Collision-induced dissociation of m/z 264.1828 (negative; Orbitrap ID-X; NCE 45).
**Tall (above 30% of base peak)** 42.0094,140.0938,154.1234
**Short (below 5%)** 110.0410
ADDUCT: [M-H]-
NEUTRAL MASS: 265.1903
PRECURSOR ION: C13H22N5O-
FRAGMENTS: 154.1234 C9H16NO-, 140.0938 C5H10N5-
FORMULA: C13H23N5O
RDBE: 5
GROUPS: amide
SMILES: CC1(C)CCCC1C(=O)N(C)CC(C)c1nn[nH]n1
